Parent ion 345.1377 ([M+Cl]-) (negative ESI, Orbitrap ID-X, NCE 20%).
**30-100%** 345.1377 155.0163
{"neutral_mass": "310.1681", "candidate_formulas": "C19H22N2O2 (+0.6 ppm), C16H26ClF3 (+2.5 ppm), C14H23ClN6 (+3.3 ppm); 13 CHNOPSFCl formulas within 5 ppm", "formula": "C19H22N2O2"}
